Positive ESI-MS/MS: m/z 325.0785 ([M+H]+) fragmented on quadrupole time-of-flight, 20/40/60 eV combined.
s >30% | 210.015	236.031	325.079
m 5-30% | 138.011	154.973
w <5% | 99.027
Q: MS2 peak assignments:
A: 236.031 C12H11ClNS+; 210.015 C10H9ClNS+
Q: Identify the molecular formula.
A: C15H17ClN2O2S
Q: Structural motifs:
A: amide; methoxy; benzene ring; thiazole; aryl chloride
Q: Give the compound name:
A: N-{1-[2-(4-chlorophenyl)-4-methyl-1,3-thiazol-5-yl]ethyl}-2-methoxyacetamide
Q: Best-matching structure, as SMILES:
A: COCC(=O)NC(C)c1sc(-c2ccc(Cl)cc2)nc1C
